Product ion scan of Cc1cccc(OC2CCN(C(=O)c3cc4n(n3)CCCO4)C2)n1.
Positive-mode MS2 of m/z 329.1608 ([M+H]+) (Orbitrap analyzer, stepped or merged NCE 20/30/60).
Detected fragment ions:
BIG PEAKS [> 30 %]: 169.0606; 220.1083; 329.1612
MID-SIZE PEAKS [5–30 %]: 110.0597; 151.0500; 162.0913
SMALL PEAKS [≤ 5 %]: 202.0975
